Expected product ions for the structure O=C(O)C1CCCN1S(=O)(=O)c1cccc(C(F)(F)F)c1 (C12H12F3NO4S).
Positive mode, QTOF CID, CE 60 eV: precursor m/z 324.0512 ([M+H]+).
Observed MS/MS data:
(74.0155;3.7)
(95.0296;9.5)
(125.0203;4.2)
(145.0273;100.0)
Collision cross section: 160.9
